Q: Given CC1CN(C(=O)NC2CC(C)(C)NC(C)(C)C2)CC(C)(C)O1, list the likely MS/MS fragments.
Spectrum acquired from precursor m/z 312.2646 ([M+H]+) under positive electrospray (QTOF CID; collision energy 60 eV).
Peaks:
mzs: [73.065,77.039,79.055,81.070,82.066,84.045,84.081,92.050,93.071,95.086,98.061,110.061,112.113,123.118,130.123,156.103]
intensities: [47,11,34,100,10,42,12,8,12,25,11,11,30,21,14,13]
Collision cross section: 180.3
